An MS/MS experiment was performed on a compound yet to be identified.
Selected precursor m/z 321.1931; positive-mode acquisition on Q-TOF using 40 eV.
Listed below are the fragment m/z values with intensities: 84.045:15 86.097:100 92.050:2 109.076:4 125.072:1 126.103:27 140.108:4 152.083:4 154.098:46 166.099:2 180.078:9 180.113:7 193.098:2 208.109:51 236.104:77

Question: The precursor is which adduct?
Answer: [M+H]+
Question: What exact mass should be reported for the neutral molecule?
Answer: 320.1848
Question: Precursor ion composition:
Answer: C16H25N4O3+
Question: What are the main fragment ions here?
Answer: 236.104 C11H14N3O3+, 208.109 C10H14N3O2+, 154.098 C7H12N3O+, 126.103 C6H12N3+, 86.097 C5H12N+
Question: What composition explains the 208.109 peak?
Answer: C10H14N3O2+
Question: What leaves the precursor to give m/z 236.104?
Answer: C5H11N
Question: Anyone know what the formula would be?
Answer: C16H24N4O3
Question: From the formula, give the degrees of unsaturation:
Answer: 7
Question: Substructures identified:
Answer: amide; lactam; piperidine
Question: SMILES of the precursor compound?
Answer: C1C(c2ncon2)CCCN1C(=O)C1CC(=O)N(CC(C)C)C1
Question: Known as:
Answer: 1-(2-methylpropyl)-4-[3-(1,2,4-oxadiazol-3-yl)piperidine-1-carbonyl]pyrrolidin-2-one
